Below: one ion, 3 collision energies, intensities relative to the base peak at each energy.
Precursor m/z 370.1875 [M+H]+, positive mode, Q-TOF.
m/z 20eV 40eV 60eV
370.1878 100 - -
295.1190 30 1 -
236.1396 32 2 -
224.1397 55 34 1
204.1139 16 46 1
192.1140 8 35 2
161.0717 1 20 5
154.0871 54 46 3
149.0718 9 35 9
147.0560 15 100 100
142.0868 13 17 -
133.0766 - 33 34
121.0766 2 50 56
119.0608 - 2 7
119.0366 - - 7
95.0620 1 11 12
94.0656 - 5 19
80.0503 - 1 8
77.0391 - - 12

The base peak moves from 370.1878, C19H24N5O3+, at the lowest energy to 147.0560, C8H7N2O+, at the highest.
FRAGMENTS	295.1190 C16H15N4O2+; 236.1396 C12H18N3O2+; 224.1397 C11H18N3O2+; 204.1139 C11H14N3O+; 192.1140 C10H14N3O+; 161.0717 C9H9N2O+; 154.0871 C8H12NO2+; 149.0718 C8H9N2O+
FORMULA	C19H23N5O3
SMILES	COCCN1C(=O)CC(CNc2nc3ccccc3o2)C1c1cnn(C)c1
NAME	(4S,5R)-4-{[(1,3-benzoxazol-2-yl)amino]methyl}-1-(2-methoxyethyl)-5-(1-methyl-1H-pyrazol-4-yl)pyrrolidin-2-one
